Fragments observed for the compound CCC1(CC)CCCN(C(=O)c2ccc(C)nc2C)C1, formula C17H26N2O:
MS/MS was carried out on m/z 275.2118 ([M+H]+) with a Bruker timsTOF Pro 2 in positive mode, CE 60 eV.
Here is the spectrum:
(77.0392,35%) [C6H5+]|(78.0340,3%) [C5H4N+]|(79.0550,28%) [C6H7+]|(80.0497,3%) [C5H6N+]|(91.0422,10%) [C6H5N+]|(91.0548,3%) [C7H7+]|(93.0575,9%) [C6H7N+]|(105.0585,2%) [C7H7N+]|(106.0656,100%) [C7H8N+]|(108.0812,15%) [C7H10N+]|(116.0503,2%) [C8H6N+]|(118.0664,2%) [C8H8N+]|(134.0608,21%) [C8H8NO+]|(136.0762,13%) [C8H10NO+]
CCS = 171.0
